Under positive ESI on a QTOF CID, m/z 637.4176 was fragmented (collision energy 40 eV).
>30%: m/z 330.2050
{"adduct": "[2M+Na]+", "neutral_mass": "307.2147", "formula": "C18H29NO3", "precursor_ion": "C36H58N2NaO6+", "fragments": "330.2050 C18H29NNaO3+"}
